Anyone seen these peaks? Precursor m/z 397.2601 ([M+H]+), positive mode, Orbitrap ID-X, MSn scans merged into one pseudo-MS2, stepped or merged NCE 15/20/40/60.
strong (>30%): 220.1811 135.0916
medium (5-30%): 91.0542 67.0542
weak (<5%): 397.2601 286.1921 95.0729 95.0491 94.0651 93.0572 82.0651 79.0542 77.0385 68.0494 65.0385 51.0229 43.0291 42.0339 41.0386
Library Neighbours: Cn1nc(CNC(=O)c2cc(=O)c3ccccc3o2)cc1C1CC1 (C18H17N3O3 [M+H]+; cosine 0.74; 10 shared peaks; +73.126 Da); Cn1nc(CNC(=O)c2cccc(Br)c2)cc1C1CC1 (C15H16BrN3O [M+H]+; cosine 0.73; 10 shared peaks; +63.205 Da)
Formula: C23H32N4O2
Fragments: 220.1811 C13H22N3+; 135.0916 C8H11N2+; 94.0651 C6H8N+; 91.0542 C7H7+; 67.0542 C5H7+; 65.0385 C5H5+
Smiles: COc1ccc(CCNC(=O)N(Cc2cc(C3CC3)n(C)n2)C2CCCC2)cc1
